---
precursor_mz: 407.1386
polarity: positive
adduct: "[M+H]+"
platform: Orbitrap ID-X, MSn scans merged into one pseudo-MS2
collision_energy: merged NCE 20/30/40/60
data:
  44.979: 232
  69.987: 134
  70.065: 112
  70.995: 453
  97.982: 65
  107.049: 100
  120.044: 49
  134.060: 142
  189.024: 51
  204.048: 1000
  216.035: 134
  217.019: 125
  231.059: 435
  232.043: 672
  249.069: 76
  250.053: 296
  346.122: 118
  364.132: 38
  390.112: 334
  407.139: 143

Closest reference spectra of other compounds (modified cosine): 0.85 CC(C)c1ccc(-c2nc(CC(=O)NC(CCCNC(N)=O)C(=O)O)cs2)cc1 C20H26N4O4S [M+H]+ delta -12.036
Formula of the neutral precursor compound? C18H22N4O5S
Fragment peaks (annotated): 390.112 C18H20N3O5S+, 346.122 C17H20N3O3S+, 232.043 C12H10NO2S+, 231.059 C12H11N2OS+, 216.035 C11H8N2OS+, 204.048 C11H10NOS+, 107.049 C7H7O+, 70.065 C4H8N+
SMILES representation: COc1ccccc1-c1nc(CC(=O)NC(CCCNC(N)=O)C(=O)O)cs1
